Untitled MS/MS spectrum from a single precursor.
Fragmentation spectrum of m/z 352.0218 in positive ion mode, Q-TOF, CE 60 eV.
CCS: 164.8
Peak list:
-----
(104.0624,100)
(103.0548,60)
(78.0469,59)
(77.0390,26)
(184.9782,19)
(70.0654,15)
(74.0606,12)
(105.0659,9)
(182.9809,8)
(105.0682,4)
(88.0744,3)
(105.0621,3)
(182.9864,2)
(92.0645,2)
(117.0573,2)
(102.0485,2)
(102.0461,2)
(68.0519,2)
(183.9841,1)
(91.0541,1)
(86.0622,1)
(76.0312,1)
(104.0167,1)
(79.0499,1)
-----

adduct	[M+H]+
formula	C12H18BrNO4S
smiles	Cc1cc(C)c(S(=O)(=O)N(CCO)CCO)cc1Br
